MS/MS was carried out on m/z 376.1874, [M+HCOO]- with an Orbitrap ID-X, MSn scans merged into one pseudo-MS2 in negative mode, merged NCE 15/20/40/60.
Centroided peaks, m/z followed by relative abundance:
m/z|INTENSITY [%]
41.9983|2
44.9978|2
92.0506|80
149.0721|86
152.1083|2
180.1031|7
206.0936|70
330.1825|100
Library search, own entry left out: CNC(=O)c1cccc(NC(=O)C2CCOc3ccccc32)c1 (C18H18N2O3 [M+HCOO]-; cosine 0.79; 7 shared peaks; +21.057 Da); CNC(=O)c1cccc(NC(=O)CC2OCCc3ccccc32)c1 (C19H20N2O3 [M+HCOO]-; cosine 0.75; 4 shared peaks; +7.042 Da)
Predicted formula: C18H25N3O3
Elemental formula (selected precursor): C19H26N3O5-
Major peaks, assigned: 330.1825 C18H24N3O3-; 206.0936 C10H12N3O2-; 180.1031 C10H14NO2-; 149.0721 C8H9N2O-; 92.0506 C6H6N-
Diagnostic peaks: 41.9983 = cyanate
What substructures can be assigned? amide; benzene ring
Give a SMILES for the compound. CNC(=O)c1ccc(NC(=O)CNC(=O)CCC2CCCC2)cc1
